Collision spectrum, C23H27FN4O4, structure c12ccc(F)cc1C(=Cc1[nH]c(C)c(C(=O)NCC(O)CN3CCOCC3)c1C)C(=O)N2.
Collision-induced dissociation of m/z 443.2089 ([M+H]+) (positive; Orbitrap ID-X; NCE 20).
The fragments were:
            ProductMz    relative abundance
-------------------------------------------
             161.1286                    33
             187.1081                     3
             283.0885                   100
             443.2094                    14
